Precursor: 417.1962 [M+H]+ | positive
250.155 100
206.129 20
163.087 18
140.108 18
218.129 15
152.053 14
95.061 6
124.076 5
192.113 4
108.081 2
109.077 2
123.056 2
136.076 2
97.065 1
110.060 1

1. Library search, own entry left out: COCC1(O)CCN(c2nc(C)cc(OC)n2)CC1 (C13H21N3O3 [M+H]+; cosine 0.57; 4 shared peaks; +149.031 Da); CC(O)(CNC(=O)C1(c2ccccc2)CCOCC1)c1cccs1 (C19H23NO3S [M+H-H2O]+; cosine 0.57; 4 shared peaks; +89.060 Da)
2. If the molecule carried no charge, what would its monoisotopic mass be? 416.1882
3. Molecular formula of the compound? C21H28N4O3S
4. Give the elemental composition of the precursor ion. C21H29N4O3S+
5. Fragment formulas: 250.155 C13H20N3O2+, 218.129 C12H16N3O+, 206.129 C11H16N3O+, 163.087 C9H11N2O+, 140.108 C8H14NO+
6. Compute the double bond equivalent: 10
7. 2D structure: COC1(c2nc(C3CC3)no2)CCN(C(C)C(=O)Nc2cccc(SC)c2)CC1
8. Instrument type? Bruker timsTOF Pro 2
9. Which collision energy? 40 eV
10. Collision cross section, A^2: 215.6
